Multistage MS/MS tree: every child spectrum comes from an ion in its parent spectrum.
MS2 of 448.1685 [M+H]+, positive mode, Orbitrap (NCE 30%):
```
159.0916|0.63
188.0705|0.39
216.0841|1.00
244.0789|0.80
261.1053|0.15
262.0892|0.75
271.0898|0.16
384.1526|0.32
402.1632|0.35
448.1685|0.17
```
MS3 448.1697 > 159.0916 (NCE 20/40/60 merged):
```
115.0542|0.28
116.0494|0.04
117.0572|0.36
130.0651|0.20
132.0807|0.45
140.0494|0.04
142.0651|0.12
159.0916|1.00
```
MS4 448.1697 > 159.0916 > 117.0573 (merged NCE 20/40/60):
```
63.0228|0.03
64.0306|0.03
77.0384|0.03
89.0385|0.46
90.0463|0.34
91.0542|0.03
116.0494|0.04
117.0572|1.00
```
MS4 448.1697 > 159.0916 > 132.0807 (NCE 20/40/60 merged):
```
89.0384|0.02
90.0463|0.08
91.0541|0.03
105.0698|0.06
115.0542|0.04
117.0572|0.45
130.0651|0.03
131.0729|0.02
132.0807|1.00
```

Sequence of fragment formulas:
C25H26N3O3S+ -(C15H15NO3S)-> C10H11N2+ -(C2H4N)-> C8H7N+
C25H26N3O3S+ -(C15H15NO3S)-> C10H11N2+ -(CHN)-> C9H10N+
Formula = C25H25N3O3S
Smiles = CC(C)c1ccc(-c2nc(CC(=O)NC(Cc3c[nH]c4ccccc34)C(=O)O)cs2)cc1
